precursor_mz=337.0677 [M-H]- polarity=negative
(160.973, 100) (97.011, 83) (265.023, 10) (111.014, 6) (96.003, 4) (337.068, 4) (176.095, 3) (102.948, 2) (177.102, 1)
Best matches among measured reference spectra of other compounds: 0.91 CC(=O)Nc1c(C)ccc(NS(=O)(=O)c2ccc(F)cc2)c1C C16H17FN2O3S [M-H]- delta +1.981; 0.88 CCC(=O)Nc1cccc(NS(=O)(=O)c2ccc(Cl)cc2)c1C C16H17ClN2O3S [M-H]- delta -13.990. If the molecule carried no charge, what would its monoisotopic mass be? 338.0759. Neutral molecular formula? C15H18N2O3S2. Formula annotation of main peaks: 265.023 C12H11NO2S2-, 160.973 C5H5O2S2-, 97.011 C5H5S-. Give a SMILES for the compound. Cc1ccc(S(=O)(=O)Nc2ccc(CC(=O)N(C)C)cc2)s1. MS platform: Orbitrap ID-X. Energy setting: 60% (normalized).
